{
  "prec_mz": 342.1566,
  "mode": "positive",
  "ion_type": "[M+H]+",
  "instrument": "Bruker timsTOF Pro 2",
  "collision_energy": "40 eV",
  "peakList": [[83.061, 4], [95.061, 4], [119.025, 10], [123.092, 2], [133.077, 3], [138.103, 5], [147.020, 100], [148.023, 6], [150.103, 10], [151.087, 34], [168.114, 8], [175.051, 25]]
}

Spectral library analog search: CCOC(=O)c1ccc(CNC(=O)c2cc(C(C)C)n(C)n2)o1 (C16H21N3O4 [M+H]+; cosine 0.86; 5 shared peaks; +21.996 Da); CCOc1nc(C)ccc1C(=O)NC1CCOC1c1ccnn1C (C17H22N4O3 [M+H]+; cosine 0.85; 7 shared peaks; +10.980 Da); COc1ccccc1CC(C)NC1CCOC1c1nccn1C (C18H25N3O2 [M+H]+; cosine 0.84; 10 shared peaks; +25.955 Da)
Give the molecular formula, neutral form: C17H19N5O3
Parent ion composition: C17H20N5O3+
What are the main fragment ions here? 175.051 C9H7N2O2+; 168.114 C8H14N3O+; 151.087 C8H11N2O+; 150.103 C8H12N3+; 147.020 C7H3N2O2+; 138.103 C7H12N3+; 119.025 C6H3N2O+; 83.061 C4H7N2+
Detected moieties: amide, pyridine, pyrazole
2D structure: CCc1noc2ncc(C(=O)NC3CCOC3c3ccnn3C)cc12
What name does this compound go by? 3-ethyl-N-[(2S,3S)-2-(1-methyl-1H-pyrazol-5-yl)oxolan-3-yl]-[1,2]oxazolo[5,4-b]pyridine-5-carboxamide
